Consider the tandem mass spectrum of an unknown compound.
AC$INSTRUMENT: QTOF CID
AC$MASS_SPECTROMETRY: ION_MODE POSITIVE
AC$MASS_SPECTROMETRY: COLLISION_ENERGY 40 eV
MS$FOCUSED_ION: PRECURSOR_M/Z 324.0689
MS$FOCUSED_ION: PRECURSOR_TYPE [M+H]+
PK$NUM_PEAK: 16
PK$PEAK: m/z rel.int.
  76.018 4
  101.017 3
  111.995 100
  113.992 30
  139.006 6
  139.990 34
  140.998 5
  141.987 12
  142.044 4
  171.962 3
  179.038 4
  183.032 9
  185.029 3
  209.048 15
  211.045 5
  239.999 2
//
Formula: C13H14ClN5OS
Groups: amide; aniline nitrogen; pyridine; piperazine; aryl chloride
Smiles: Cc1nsc(N2CCN(C(=O)c3ccc(Cl)cn3)CC2)n1
